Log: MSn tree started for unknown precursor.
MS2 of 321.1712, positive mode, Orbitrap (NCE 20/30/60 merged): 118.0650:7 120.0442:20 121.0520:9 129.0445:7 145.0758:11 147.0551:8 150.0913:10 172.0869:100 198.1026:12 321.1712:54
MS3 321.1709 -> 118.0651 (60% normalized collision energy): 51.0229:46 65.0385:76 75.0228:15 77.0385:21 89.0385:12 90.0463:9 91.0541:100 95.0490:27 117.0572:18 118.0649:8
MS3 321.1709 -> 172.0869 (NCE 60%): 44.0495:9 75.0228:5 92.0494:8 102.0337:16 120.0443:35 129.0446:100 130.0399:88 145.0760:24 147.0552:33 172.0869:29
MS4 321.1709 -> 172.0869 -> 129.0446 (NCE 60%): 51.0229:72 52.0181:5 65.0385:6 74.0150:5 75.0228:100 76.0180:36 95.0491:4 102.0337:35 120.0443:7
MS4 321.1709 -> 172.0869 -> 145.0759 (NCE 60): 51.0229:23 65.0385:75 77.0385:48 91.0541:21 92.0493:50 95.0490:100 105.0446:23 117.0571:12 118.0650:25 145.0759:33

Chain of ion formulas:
C19H21N4O+ -(C11H13N3O)-> C8H8N+
C19H21N4O+ -(C9H11NO)-> C10H10N3+ -(C2H5N)-> C8H5N2+
C19H21N4O+ -(C9H11NO)-> C10H10N3+ -(CHN)-> C9H9N2+
Adduct: [M+H]+. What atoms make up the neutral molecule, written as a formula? C19H20N4O. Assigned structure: COc1ccccc1N1CCN(c2cnc3ccccc3n2)CC1.
